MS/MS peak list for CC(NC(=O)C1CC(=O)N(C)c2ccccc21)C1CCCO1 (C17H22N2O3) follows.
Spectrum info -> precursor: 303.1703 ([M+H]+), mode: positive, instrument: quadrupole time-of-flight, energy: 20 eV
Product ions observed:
# 30-100%
99.0809 [C6H11O+], 160.0765 [C10H10NO+], 303.1710 [C17H23N2O3+]
# 5-30%
116.1075 [C6H14NO+], 188.0718 [C11H10NO2+], 205.0978 [C11H13N2O2+]
# 0-5%
81.0702 [C6H9+], 144.1028 [C7H14NO2+], 187.0873 [C11H11N2O+]
CCS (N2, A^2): 165.7
